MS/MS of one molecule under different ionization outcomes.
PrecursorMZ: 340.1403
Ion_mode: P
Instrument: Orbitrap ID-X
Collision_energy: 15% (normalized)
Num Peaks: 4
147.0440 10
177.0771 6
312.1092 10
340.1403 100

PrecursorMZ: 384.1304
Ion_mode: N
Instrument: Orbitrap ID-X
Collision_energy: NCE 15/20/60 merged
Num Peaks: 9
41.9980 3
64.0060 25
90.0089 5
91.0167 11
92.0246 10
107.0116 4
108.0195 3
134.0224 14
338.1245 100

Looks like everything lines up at 339.1330 from 340.1403 as [M+H]+, 339.1322 from 384.1304 as [M+HCOO]- neutral.
{"formula": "C17H17N5O3", "fragments": "from the [M+H]+ precursor, 312.1092 C15H14N5O3+; 177.0771 C8H9N4O+; 147.0440 C9H7O2+", "smiles": "CCOc1nccn2c(CNC(=O)c3ccc(C(C)=O)cc3)nnc12"}
